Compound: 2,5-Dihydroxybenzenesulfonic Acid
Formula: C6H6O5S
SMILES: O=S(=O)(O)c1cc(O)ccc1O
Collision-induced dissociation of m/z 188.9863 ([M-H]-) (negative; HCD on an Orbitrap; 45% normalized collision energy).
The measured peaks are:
data = {79.957: (999, "O3S-"), 80.965: (324, "HO3S-"), 188.986: (195, "C6H5O5S-"), 109.029: (158, "C6H5O2-"), 108.021: (57, "C6H4O2-"), 69.034: 23, 125.024: 20}
